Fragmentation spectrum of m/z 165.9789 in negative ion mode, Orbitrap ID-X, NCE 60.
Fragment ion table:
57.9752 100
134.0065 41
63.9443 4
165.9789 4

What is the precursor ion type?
[M-H]-
What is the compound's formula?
C7H5NS2
Which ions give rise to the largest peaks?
134.0065 C7H4NS-
The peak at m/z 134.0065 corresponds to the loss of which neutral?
S
Proposed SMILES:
Sc1nc2ccccc2s1
Compound:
2-mercaptobenzothiazole
